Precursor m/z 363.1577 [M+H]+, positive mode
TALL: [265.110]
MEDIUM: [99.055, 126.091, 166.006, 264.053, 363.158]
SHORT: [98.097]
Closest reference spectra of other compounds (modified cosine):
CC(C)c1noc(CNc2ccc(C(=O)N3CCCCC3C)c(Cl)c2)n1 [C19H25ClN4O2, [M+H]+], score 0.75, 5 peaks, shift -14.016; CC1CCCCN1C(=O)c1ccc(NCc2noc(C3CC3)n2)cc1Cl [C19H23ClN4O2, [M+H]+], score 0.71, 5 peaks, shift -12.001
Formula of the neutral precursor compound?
C18H23ClN4O2
Which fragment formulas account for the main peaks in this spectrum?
265.110 C14H18ClN2O+; 264.053 C12H11ClN3O2+; 166.006 C8H5ClNO+; 126.091 C7H12NO+; 99.055 C4H7N2O+
Note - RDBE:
9
Annotated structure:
CCc1nnc(CNc2ccc(C(=O)N3CCCCC3C)c(Cl)c2)o1
Instrument:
Orbitrap ID-X
Collision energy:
30% (normalized)
